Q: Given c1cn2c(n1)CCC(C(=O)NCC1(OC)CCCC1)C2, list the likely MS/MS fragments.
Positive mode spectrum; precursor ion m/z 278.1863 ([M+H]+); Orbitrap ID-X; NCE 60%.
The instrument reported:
m/z 55.0178,"7" 79.0541,"22" 81.0446,"8" 81.0698,"52" 95.0603,"34" 98.0963,"24" 106.0525,"7" 109.0760,"15" 110.0964,"14" 119.0603,"11" 121.0760,"100" 122.0838,"6" 137.0709,"46" 149.0709,"89" 166.0976,"9" 246.1603,"18".
